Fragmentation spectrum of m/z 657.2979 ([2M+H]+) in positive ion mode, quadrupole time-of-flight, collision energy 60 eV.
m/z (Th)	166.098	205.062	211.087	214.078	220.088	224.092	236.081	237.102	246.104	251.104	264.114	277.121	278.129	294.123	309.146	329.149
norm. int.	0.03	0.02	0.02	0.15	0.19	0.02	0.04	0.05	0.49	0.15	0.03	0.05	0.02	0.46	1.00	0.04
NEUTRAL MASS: 328.1448
FORMULA: C16H17FN6O
NAME: 5-fluoro-4-[(2S,4R)-4-methoxy-2-(4-methyl-4H-1,2,4-triazol-3-yl)pyrrolidin-1-yl]quinazoline
SMILES: COC1CC(c2nncn2C)N(c2ncnc3cccc(F)c23)C1
